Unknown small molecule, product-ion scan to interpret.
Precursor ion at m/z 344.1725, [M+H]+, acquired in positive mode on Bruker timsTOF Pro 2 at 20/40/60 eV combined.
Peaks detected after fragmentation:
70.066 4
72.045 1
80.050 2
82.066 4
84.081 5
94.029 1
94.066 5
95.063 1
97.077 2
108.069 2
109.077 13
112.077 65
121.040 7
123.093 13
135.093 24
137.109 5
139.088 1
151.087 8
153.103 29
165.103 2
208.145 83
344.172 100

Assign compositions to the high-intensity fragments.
208.145 C11H18N3O+, 153.103 C8H13N2O+, 112.077 C6H10NO+
What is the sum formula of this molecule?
C17H21N5O3
Ring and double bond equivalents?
10
Propose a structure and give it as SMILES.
Cc1cc(C)n(CC2CN(Cc3nc(-c4ccoc4)no3)CCO2)n1
Record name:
2-[(3,5-dimethyl-1H-pyrazol-1-yl)methyl]-4-{[3-(furan-3-yl)-1,2,4-oxadiazol-5-yl]methyl}morpholine
